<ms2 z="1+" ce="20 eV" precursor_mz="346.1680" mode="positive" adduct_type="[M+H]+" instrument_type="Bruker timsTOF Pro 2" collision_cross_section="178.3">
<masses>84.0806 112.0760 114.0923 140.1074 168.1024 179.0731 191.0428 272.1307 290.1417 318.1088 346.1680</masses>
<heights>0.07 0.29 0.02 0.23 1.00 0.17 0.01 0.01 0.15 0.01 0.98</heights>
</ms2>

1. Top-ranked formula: C17H20FN5O2
2. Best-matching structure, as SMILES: c1(NC(=O)C2CCCN(C(=O)CC)C2)nc(-c2ccccc2F)n[nH]1
3. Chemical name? N-[3-(2-fluorophenyl)-1H-1,2,4-triazol-5-yl]-1-propanoylpiperidine-3-carboxamide
